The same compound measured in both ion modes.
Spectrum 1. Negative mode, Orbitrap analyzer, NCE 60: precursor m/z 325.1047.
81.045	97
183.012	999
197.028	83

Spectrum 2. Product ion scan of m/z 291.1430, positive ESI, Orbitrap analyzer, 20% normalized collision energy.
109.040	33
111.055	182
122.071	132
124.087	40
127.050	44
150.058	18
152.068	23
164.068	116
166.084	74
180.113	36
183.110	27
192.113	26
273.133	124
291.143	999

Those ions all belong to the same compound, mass 290.1353 from 325.1047 as [M+Cl]-, 290.1357 from 291.1430 as [M+H]+.
Q: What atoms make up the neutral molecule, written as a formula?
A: C12H17F3N4O
Q: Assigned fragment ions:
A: from the [M+H]+ precursor, 273.133 C12H16F3N4+, 166.084 C7H11F3N+, 164.068 C7H9F3N+, 122.071 C6H8N3+, 111.055 C5H7N2O+
Q: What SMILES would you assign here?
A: Cc1cc(C(=O)NCC2CCN(CC(F)(F)F)C2)n[nH]1
